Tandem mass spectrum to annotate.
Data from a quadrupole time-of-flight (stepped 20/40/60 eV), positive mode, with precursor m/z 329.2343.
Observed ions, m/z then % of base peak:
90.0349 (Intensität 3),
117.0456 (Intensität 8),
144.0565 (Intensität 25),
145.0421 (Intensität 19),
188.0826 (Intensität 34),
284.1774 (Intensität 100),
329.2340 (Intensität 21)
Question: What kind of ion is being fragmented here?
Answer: [M+H]+
Question: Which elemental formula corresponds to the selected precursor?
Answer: C19H29N4O+
Question: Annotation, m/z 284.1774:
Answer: C17H22N3O+
Question: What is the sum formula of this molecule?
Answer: C19H28N4O
Question: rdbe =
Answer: 8
Question: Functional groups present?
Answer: amide; tertiary amine; benzene ring; pyrazole
Question: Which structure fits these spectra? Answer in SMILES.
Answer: CN(C)CCN(CC1CCCCC1)C(=O)c1cccc2cn[nH]c12
